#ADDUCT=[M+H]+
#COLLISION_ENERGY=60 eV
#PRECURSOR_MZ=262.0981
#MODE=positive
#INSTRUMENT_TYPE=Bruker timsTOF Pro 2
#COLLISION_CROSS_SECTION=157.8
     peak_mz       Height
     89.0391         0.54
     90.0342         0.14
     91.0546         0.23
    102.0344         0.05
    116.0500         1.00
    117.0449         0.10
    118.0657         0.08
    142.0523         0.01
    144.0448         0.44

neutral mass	261.0902
precursor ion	C16H12N3O+
fragments	144.0448 C9H6NO+; 116.0500 C8H6N+; 90.0342 C6H4N+
formula	C16H11N3O
rdbe	13
groups	amide, nitrile, benzene ring, indole
smiles	N#Cc1ccccc1NC(=O)c1c[nH]c2ccccc12
